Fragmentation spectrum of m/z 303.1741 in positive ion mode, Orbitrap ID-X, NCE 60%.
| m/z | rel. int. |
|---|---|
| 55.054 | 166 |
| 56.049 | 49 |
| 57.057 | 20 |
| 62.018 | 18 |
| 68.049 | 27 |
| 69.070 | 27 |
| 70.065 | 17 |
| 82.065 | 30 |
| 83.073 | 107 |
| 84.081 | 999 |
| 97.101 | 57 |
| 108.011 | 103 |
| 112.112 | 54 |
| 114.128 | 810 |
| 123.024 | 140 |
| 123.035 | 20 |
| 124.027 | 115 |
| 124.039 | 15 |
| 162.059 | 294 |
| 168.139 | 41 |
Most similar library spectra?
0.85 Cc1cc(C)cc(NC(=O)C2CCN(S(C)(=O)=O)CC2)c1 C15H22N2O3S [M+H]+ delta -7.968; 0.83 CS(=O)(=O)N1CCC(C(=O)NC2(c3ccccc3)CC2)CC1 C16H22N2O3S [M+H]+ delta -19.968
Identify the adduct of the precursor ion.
[M+H]+
Composition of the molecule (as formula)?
C14H26N2O3S
Annotate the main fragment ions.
162.059 C6H12NO2S+, 114.128 C7H16N+, 84.081 C5H10N+
Proposed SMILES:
CC1CC(C)CN(C(=O)C2CCCN(S(C)(=O)=O)C2)C1
